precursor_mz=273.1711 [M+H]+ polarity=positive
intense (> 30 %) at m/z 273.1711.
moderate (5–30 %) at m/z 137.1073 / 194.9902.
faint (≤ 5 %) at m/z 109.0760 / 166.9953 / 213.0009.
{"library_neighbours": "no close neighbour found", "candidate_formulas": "C15H20N4O (+0.4 ppm), C15H28S2 (+2.1 ppm), C12H21FN4O2 (-3.8 ppm); 4 CHNOPSFCl formulas within 5 ppm", "formula": "C15H20N4O", "precursor_ion": "C15H21N4O+", "fragments": "137.1073 C8H13N2+", "smiles": "N(Cc1cccnc1)C(=O)C(C)c1c(C)nn(C)c1C", "instrument": "Orbitrap ID-X", "collision_energy": "NCE 20%"}
